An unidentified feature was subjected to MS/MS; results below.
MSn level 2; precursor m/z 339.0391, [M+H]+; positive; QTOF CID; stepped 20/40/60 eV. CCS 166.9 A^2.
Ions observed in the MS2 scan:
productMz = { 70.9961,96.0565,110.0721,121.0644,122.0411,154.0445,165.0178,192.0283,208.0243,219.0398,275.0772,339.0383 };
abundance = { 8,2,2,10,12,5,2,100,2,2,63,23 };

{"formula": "C13H11FN4O2S2", "groups": "sulfone, benzene ring, thiazole, aryl fluoride", "smiles": "Cn1ncnc1S(=O)(=O)Cc1csc(-c2ccccc2F)n1"}
